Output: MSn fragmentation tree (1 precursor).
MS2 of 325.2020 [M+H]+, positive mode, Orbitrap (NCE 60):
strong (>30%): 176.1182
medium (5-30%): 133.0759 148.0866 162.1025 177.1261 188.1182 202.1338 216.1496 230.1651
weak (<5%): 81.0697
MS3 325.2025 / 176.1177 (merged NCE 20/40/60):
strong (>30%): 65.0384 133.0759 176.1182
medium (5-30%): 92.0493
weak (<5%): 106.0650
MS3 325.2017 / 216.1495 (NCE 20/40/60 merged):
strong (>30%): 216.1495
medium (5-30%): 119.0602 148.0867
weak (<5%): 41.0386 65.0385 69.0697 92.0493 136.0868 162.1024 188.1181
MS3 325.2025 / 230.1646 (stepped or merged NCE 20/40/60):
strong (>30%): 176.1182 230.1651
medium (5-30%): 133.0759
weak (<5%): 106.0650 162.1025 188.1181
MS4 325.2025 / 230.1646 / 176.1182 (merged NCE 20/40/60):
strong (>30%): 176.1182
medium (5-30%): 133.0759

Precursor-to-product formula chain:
C19H25N4O+, minus C9H11NO gives C10H14N3+
C19H25N4O+, minus C6H7NO gives C13H18N3+
C19H25N4O+, minus C5H5NO gives C14H20N3+, minus C4H6 gives C10H14N3+
formula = C19H24N4O
smiles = C1CCc2nc(C)nc(N3CCCC(COc4ccncc4)C3)c21
